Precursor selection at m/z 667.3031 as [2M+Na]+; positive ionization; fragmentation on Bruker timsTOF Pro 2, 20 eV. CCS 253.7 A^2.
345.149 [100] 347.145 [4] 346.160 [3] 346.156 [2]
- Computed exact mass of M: 322.1576
- Chemical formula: C14H22N6OS
